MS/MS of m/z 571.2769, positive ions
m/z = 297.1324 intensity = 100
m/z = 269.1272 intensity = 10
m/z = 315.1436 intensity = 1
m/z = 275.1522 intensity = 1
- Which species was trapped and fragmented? [2M+Na]+
- Which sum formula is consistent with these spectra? C14H18N4O2
- Assign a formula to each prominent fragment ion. 297.1324 C14H18N4NaO2+
- Hydrogen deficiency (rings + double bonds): 8
- Functional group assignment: alcohol; methoxy; benzene ring
- 2D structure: COc1cccc(-c2nnn(C3CCCCC3O)n2)c1
- Instrument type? Bruker timsTOF Pro 2
- Collision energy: 20 eV
- CCS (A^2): 230.5
